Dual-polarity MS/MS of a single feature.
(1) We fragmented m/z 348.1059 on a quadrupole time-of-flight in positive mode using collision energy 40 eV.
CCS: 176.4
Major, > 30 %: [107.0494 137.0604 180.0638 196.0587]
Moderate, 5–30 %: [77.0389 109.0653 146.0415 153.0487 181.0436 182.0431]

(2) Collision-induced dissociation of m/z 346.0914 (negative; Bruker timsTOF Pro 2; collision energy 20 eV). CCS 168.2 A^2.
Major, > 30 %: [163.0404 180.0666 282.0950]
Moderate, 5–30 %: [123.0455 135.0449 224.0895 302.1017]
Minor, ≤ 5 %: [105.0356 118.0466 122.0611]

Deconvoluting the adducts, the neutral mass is 347.0986 from 348.1059 as [M+H]+, 347.0987 from 346.0914 as [M-H]-.
Formula	C15H16F3NO5
Fragments	from the [M+H]+ precursor, 196.0587 C7H9F3NO2+, 180.0638 C7H9F3NO+, 109.0653 C7H9O+, 107.0494 C7H7O+, 77.0389 C6H5+
Smiles	C(F)(F)(F)C1(C(=O)O)CCN(C(=O)COc2cccc(OC)c2)C1
Name	1-[2-(3-methoxyphenoxy)acetyl]-3-(trifluoromethyl)pyrrolidine-3-carboxylic acid
